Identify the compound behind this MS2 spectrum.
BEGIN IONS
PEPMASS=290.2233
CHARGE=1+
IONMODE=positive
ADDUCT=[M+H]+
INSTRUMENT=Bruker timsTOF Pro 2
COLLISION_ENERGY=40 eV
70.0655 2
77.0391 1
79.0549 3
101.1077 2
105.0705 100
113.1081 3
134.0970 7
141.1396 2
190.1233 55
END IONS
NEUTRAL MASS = 289.2154
PRECURSOR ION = C17H28N3O+
FRAGMENTS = 190.1233 C12H16NO+; 134.0970 C9H12N+; 105.0705 C8H9+
FORMULA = C17H27N3O
RDBE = 6
GROUPS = amide, tertiary amine, benzene ring, piperazine
SMILES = Cc1ccccc1CC(=O)NCCCN1CCN(C)CC1
NAME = 2-(2-methylphenyl)-N-[3-(4-methylpiperazin-1-yl)propyl]acetamide
